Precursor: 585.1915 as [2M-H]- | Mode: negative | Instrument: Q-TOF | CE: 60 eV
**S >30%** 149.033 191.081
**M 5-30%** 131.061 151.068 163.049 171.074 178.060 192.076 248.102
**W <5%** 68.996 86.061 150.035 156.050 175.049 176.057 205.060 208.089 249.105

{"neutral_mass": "293.0987", "formula": "C11H14F3N3O3", "fragments": "248.102 C10H13F3N3O-; 178.060 C6H7F3N3-; 149.033 C5H4F3N2-", "smiles": "CC(C(=O)O)C(=O)N(C)Cc1cn(C)nc1C(F)(F)F"}
